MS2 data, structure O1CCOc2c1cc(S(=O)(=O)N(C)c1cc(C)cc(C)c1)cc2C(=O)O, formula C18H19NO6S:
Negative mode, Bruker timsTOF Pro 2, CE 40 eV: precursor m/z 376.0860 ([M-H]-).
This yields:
# Large [> 30 %]
199.0074, 134.0976, 134.0372
# Medium [5–30 %]
197.9993, 150.0324, 135.0449, 91.0203
Collision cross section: 189.0
